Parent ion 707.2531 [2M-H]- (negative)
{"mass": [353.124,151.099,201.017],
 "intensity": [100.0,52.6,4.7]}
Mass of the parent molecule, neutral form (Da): 354.1304. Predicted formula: C16H17F3N4O2. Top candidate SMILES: O=C(Cc1ccc(OC(F)(F)F)cc1)N1CCC(c2nnc[nH]2)CC1. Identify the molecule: 1-[4-(4H-1,2,4-triazol-3-yl)piperidin-1-yl]-2-[4-(trifluoromethoxy)phenyl]ethan-1-one. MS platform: Bruker timsTOF Pro 2. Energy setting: stepped 20/40/60 eV. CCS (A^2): 259.0.
